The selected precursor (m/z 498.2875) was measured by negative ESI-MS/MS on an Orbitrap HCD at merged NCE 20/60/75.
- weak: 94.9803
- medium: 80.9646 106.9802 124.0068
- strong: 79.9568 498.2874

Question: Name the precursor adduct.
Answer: [M-H]-
Question: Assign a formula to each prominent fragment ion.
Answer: 124.0068 C2H6NO3S-, 106.9802 C2H3O3S-, 79.9568 O3S-
Question: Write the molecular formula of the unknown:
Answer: C26H45NO6S
Question: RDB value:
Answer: 5
Question: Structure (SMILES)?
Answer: CC12CCC(O)CC1CC(O)C1C2CCC2(C)C(C(C)CCC(=O)NCCS(=O)(=O)O)CCC12
